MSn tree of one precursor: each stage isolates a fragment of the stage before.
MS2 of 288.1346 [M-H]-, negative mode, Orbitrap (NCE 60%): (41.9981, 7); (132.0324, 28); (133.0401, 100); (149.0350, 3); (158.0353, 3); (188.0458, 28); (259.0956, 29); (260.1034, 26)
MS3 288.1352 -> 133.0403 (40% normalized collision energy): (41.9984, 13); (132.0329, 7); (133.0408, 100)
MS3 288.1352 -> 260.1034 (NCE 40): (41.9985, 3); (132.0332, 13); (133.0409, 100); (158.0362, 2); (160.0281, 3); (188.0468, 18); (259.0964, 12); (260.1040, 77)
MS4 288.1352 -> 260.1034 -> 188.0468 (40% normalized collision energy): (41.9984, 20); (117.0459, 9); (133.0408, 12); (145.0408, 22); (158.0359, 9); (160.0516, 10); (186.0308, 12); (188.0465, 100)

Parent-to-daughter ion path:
C15H18N3O3- -(C8H13NO2)-> C7H5N2O-
C15H18N3O3- -(C2H4)-> C13H14N3O3- -(C4H8O)-> C9H6N3O2-
{"formula": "C15H19N3O3", "smiles": "CCOc1nc2ccc(C(=O)NCC3CCCO3)cc2[nH]1", "name": "2-ethoxy-N-[(oxolan-2-yl)methyl]-1H-1,3-benzodiazole-5-carboxamide"}
